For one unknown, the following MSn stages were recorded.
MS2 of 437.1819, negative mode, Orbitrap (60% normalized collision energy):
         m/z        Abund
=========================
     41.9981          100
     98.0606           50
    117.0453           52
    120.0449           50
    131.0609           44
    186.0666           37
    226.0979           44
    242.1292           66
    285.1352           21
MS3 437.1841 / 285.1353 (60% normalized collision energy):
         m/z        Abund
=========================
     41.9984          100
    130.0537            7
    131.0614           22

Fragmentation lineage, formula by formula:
C23H25N4O5-, minus C8H8O3 gives C15H17N4O2-
{"adduct": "[M+HCOO]-", "formula": "C22H24N4O3", "smiles": "COc1ccccc1CNC(=O)C1CCCN(C(=O)c2ccc3[nH]ncc3c2)C1"}
